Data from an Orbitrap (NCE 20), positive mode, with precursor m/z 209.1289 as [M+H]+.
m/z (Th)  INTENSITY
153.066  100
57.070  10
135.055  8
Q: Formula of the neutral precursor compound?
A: C11H16N2O2
Q: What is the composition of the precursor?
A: C11H17N2O2+
Q: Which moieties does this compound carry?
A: carboxylic acid, pyrazole
Q: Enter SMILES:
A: CC(C)(C)n1nc(C(=O)O)cc1C1CC1
